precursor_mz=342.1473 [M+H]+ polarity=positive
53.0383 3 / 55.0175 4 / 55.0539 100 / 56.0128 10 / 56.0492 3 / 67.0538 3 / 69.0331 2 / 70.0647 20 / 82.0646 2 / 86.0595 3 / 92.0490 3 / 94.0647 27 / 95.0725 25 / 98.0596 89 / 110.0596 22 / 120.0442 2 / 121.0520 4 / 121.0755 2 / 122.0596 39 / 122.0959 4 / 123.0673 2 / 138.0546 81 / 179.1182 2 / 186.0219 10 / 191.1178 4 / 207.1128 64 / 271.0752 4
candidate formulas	C18H19F4NO (-0.7 ppm), C13H25FNO6P (-1.0 ppm), C13H25F2N3OS2 (-2.0 ppm), C15H23N3O4S (-2.6 ppm); 28 CHNOPSFCl formulas within 5 ppm
formula	C15H23N3O4S
fragments	186.0219 C7H8NO3S+, 122.0596 C7H8NO+, 98.0596 C5H8NO+, 95.0725 C6H9N+, 94.0647 C6H8N+, 70.0647 C4H8N+, 56.0128 C2H2NO+, 55.0539 C4H7+
diagnostic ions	70.0647 = pyrrolinium (proline/pyrrolidine immonium)
groups	amide, sulfonamide, morpholine, pyrrolidine
smiles	C(=O)(c1cc(S(=O)(=O)N2CCOCC2)c(C)n1C)N1CCCC1
name	4-{[1,2-DIMETHYL-5-(PYRROLIDINE-1-CARBONYL)-1H-PYRROL-3-YL]SULFONYL}MORPHOLINE
instrument	Orbitrap ID-X
collision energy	60% (normalized)
